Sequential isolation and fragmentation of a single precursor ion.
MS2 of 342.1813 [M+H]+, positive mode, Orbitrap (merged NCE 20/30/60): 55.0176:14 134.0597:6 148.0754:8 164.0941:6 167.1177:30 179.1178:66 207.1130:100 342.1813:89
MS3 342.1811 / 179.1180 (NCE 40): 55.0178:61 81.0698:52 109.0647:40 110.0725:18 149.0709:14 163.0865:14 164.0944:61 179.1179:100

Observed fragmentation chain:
C19H24N3O3+, minus C9H9NO2 gives C10H15N2O+
{"formula": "C19H23N3O3", "smiles": "CC(=O)c1cccc(NC(=O)Cn2c(C)nc(C(C)(C)C)cc2=O)c1"}
